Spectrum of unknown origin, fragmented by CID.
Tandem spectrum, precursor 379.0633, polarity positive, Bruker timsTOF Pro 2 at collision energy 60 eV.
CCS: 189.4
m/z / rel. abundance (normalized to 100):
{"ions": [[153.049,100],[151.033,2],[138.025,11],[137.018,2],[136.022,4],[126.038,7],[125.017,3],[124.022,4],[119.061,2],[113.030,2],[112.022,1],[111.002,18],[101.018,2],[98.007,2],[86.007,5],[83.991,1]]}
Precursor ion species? [M+H]+. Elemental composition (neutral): C16H15ClN4O3S. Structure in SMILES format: O=C1COc2c(cc(Cl)cc2NC(=O)C2CCCN2c2nccs2)N1. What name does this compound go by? N-(6-chloro-3-oxo-3,4-dihydro-2H-1,4-benzoxazin-8-yl)-1-(1,3-thiazol-2-yl)pyrrolidine-2-carboxamide.
